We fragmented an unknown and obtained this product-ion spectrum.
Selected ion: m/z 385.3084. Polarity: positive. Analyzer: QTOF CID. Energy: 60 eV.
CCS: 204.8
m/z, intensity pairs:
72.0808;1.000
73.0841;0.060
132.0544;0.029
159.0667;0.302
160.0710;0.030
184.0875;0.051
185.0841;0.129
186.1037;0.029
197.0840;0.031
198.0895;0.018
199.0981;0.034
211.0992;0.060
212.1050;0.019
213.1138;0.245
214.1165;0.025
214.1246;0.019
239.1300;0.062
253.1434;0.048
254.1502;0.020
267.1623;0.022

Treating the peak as [M+H]+ leaves a neutral of 385.3084 - 1.0073 = 384.3011 Da.
11 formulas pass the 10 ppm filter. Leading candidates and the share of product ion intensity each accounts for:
C19H37FN6O -0.4 ppm, 52%
C22H36N6 +2.5 ppm, 83%
C21H40N2O4 +6.0 ppm, 75%
C22H41FN2S +9.6 ppm, 66%
Top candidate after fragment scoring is C22H36N6 at +2.5 ppm with RDBE 8.
Candidate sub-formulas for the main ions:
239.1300 C14H15N4+, loss of C8H22N2
213.1138 C12H13N4+, loss of C10H24N2
185.0841 C10H9N4+, loss of C12H28N2
159.0667 C8H7N4+, loss of C14H30N2
72.0808 C4H10N+, loss of C18H27N5
Explained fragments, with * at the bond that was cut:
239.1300 *C1CCN(c2ccc(C#N)c(N3CCC(*)C3)n2)C1
Top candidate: 2,6-bis(3-{[ethyl(methyl)amino]methyl}pyrrolidin-1-yl)pyridine-3-carbonitrile, C22H36N6, SMILES CCN(C)CC1CCN(c2ccc(C#N)c(N3CCC(CN(C)CC)C3)n2)C1
